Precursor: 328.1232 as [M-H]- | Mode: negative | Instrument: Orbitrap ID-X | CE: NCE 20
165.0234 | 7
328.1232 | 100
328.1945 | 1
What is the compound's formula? C16H19N5OS
How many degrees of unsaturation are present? 10
Which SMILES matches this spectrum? c1csc(-c2nc(NC(=O)C(CC(C)C)n3cccc3)n[nH]2)c1
